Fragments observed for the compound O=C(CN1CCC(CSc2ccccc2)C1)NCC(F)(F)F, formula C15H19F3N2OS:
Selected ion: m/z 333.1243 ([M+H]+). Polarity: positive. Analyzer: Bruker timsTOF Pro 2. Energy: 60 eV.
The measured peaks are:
peak 82.066 I=12, peak 85.011 I=9, peak 91.055 I=33, peak 96.081 I=24, peak 98.096 I=6, peak 109.011 I=38, peak 115.054 I=15, peak 123.026 I=23, peak 128.062 I=14, peak 129.070 I=48, peak 130.078 I=80, peak 134.019 I=12, peak 135.027 I=100, peak 148.034 I=9, peak 161.042 I=15, peak 163.058 I=25
CCS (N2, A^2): 174.4
